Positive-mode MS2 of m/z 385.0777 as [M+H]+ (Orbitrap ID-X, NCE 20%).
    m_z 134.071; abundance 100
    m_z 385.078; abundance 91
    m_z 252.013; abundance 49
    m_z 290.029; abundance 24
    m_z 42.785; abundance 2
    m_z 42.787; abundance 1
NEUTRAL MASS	384.0698
FORMULA	C17H17BrN6
FRAGMENTS	290.029 C13H13BrN3+, 252.013 C10H11BrN3+, 134.071 C7H8N3+
RDBE	12
SMILES	Cc1nc2nc(NC3CN(c4cnccn4)C3)ccc2c(C)c1Br
